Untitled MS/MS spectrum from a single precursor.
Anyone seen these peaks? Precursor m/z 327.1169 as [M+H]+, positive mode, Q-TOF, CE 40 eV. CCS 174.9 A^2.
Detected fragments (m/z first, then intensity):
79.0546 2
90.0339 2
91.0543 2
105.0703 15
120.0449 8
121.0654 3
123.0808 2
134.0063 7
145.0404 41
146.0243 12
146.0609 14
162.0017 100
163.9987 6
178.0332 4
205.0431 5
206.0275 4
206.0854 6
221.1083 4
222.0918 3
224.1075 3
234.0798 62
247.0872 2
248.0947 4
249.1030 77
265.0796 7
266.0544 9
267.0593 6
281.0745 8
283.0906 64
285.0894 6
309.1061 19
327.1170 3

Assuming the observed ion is [M+H]+, M is 327.1169 - 1.0073 = 326.1096 Da.
There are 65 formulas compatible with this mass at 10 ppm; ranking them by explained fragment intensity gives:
C18H18N2O2S +2.2 ppm, 96%
C13H19ClN6S +4.8 ppm, 90%
C15H19FN2O3S -1.3 ppm, 82%
C10H20ClFN6OS +1.3 ppm, 76%
C13H13F3N6O -2.1 ppm, 73%
For C18H18N2O2S, m/z 309.1061 corresponds to C18H17N2OS+; C13H19ClN6S offers no such fragment.
On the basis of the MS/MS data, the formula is C18H18N2O2S (+2.2 ppm; 11 rings and double bonds).
Working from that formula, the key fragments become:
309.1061 C18H17N2OS+, loss of water (H2O)
283.0906 C16H15N2OS+, loss of C2H4O
249.1030 C16H13N2O+, loss of C2H6OS
234.0798 C15H10N2O+, loss of C3H9OS
162.0017 C8H4NOS+, loss of C10H15NO
145.0404 C8H5N2O+, loss of C10H14OS
105.0703 C8H9+, loss of C10H10N2O2S
Explained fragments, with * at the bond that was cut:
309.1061 *CCSc1nc2ccccc2c(=O)n1-c1cccc(C)c1C
283.0906 *Sc1nc2ccccc2c(=O)n1-c1cccc(C)c1C
249.1030 *c1nc2ccccc2c(=O)n1-c1cccc(C)c1C
145.0404 *c1nc2ccccc2c(=O)n1*
So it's Cc1cccc(-n2c(SCCO)nc3ccccc3c2=O)c1C, which fits C18H18N2O2S.
